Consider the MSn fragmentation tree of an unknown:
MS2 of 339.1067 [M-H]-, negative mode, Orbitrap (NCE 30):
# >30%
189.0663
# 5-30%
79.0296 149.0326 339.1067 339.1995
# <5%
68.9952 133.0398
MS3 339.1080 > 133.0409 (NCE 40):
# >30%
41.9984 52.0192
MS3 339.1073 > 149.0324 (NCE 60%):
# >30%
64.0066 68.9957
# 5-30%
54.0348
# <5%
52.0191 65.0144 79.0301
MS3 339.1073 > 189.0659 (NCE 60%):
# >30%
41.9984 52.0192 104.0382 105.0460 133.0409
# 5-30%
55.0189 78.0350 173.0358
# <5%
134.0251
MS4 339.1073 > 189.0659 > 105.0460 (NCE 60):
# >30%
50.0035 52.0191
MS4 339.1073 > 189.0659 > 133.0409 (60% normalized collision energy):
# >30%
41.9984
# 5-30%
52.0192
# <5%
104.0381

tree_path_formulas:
C15H14F3N4O2- -(C8H9F3N2O)-> C7H5N2O-
C15H14F3N4O2- -(C10H10N2O2)-> C5H4F3N2-
C15H14F3N4O2- -(C5H5F3N2)-> C10H9N2O2- -(C4H4O2)-> C6H5N2-
C15H14F3N4O2- -(C5H5F3N2)-> C10H9N2O2- -(C3H4O)-> C7H5N2O-
MolecularFormula: C15H15F3N4O2
What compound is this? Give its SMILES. CCC(=O)Nc1ccc(NC(=O)c2cc(C(F)(F)F)nn2C)cc1
